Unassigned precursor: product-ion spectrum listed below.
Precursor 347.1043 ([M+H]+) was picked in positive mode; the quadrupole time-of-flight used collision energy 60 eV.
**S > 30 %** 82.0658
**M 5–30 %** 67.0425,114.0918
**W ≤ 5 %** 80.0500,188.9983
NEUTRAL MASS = 346.0963
PRECURSOR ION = C14H21Cl2N4O2+
FRAGMENTS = 114.0918 C6H12NO+; 82.0658 C5H8N+; 67.0425 C4H5N+
FORMULA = C14H20Cl2N4O2
RDBE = 6
SMILES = N1(C)CC(OC)CC1C(=O)NCCNc1ncc(Cl)cc1Cl
NAME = (2S,4S)-N-{2-[(3,5-dichloropyridin-2-yl)amino]ethyl}-4-methoxy-1-methylpyrrolidine-2-carboxamide
